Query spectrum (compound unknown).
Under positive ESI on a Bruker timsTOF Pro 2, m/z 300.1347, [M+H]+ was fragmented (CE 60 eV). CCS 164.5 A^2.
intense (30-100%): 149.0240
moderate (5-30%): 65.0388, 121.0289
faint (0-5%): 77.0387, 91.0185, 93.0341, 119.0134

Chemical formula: C16H17N3O3. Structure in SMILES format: O=C(c1cccc2c1OCO2)N1CCCC(n2cccn2)C1.
